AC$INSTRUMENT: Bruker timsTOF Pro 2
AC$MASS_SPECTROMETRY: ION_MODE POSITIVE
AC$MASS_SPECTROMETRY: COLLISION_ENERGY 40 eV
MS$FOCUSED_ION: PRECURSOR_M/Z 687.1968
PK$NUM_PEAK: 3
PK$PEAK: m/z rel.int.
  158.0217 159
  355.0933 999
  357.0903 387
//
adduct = [2M+Na]+
neutral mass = 332.1040
formula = C16H17ClN4O2
fragments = 355.0933 C16H17ClN4NaO2+
